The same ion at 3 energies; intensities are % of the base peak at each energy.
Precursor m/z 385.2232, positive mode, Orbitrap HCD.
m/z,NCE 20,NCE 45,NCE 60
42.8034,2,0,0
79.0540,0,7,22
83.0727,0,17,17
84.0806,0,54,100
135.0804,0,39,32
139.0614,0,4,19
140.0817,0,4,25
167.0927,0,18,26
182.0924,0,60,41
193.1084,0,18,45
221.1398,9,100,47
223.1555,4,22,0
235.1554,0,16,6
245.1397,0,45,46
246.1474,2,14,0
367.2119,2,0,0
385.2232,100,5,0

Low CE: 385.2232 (C21H29N4O3+) most intense. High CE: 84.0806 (C5H10N+) most intense.
adduct	[M+H]+
formula	C21H28N4O3
smiles	CCc1ccc(OCC(=O)Nc2cnn(CC)c(=O)c2N2CCCCC2)cc1
name	N-[1-ETHYL-6-OXO-5-(PIPERIDIN-1-YL)-1,6-DIHYDROPYRIDAZIN-4-YL]-2-(4-ETHYLPHENOXY)ACETAMIDE
